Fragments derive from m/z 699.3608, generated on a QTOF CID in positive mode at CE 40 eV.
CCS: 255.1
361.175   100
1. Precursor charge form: [2M+Na]+
2. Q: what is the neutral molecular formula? C18H22N6O
3. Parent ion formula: C36H44N12NaO2+
